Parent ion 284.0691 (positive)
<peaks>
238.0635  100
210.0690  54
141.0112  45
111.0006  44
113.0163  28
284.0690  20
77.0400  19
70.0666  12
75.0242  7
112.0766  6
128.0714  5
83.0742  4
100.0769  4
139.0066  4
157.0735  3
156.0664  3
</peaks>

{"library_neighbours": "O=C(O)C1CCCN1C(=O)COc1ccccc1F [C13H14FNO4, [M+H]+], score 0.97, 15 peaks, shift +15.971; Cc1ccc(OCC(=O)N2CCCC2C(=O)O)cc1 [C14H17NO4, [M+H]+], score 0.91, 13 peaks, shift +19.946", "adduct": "[M+H]+", "candidate_formulas": "C12H6FN7O (+0.1 ppm), C10H15ClFNO5 (-1.6 ppm), C13H14ClNO4 (+2.4 ppm); 40 CHNOPSFCl formulas within 10 ppm", "formula": "C13H14ClNO4", "rdbe": "7", "smiles": "O=C(O)C1CCCN1C(=O)COc1ccccc1Cl", "name": "(2R)-1-[2-(2-chlorophenoxy)acetyl]pyrrolidine-2-carboxylic acid", "instrument": "Bruker timsTOF Pro 2", "collision_energy": "stepped 20/40/60 eV", "ccs": "161.3"}
